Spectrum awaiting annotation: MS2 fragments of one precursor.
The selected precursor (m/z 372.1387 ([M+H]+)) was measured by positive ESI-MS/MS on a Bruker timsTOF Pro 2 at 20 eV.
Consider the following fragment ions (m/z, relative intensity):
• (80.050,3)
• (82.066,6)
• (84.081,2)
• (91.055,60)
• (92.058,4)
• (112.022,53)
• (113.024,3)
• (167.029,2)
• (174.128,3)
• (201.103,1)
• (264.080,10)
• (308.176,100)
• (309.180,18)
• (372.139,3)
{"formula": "C19H21N3O3S", "smiles": "C1CC(n2c(=O)[nH]c3ccccc32)CCN1S(=O)(=O)Cc1ccccc1", "name": "1-(1-phenylmethanesulfonylpiperidin-4-yl)-2,3-dihydro-1H-1,3-benzodiazol-2-one"}
